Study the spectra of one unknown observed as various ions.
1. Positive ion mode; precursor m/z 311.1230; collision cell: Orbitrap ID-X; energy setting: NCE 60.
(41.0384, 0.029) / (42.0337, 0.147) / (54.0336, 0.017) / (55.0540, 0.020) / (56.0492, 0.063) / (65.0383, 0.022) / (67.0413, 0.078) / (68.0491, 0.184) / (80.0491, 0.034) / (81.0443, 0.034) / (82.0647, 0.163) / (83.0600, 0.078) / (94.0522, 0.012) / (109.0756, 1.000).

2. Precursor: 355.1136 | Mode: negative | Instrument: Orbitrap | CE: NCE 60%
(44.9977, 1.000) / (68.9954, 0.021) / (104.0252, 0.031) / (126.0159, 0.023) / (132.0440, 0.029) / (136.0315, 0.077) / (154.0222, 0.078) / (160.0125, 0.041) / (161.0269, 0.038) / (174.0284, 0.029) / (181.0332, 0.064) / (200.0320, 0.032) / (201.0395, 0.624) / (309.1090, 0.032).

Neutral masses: 310.1157 from 311.1230 as [M+H]+, 310.1154 from 355.1136 as [M+HCOO]-.
1. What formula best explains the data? C13H13F3N6
2. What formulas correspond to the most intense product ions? from the [M+H]+ precursor, 109.0756 C6H9N2+, 83.0600 C4H7N2+, 81.0443 C4H5N2+, 80.0491 C5H6N+, 42.0337 C2H4N+
3. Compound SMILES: Cn1cc(CCNc2nccn3nc(C(F)(F)F)cc23)cn1
